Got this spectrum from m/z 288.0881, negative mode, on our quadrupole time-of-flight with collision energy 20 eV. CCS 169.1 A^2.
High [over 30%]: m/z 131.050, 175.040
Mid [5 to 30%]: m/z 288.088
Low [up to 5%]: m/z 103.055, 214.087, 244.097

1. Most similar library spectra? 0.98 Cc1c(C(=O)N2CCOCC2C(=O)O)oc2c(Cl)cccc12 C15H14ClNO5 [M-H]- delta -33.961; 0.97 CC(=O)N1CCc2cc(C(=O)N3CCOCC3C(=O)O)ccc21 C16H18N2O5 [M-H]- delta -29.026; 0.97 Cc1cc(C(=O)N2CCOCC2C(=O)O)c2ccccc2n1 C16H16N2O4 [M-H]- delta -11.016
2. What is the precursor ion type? [M-H]-
3. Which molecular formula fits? C15H15NO5
4. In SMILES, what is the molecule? OC(=O)C1COCCN1C(=O)c1oc2ccccc2c1C
